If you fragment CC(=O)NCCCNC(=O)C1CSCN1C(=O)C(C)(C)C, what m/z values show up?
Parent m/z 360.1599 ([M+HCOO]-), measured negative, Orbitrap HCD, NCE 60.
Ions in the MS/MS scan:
<pre>
41.9981 [0.02] (CNO-)
44.9977 [1.00]
58.9956 [0.70] (C2H3S-)
99.0811 [0.05] (C6H11O-)
111.0195 [0.04]
115.0871 [0.04] (C5H11N2O-)
117.0375 [0.20]
126.0919 [0.21] (C7H12NO-)
144.0483 [0.15] (C6H10NOS-)
157.1339 [0.25] (C8H17N2O-)
199.1446 [0.19] (C10H19N2O2-)
201.0696 [0.05] (C8H13N2O2S-)
210.0878 [0.03] (C9H12N3O3-)
211.0955 [0.12] (C9H13N3O3-)
</pre>
